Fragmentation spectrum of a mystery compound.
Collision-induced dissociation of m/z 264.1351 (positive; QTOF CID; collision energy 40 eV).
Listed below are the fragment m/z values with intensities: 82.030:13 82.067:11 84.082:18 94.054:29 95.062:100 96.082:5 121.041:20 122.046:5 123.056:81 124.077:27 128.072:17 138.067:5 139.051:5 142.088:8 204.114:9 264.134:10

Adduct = [M+H]+
Neutral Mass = 263.1270
Precursor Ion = C13H18N3O3+
Fragments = 128.072 C6H10NO2+; 124.077 C7H10NO+; 123.056 C6H7N2O+; 121.041 C6H5N2O+; 95.062 C5H7N2+; 94.054 C5H6N2+; 84.082 C5H10N+; 82.030 C4H4NO+
Diagnostic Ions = 84.082 = tetrahydropyridinium (piperidine type)
Formula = C13H17N3O3
Rdbe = 7
Groups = carboxylic acid; amide; piperidine
Smiles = Cc1cc(C(=O)N2CCCCC2CC(=O)O)cnn1
Name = 2-[1-(6-methylpyridazine-4-carbonyl)piperidin-2-yl]acetic acid
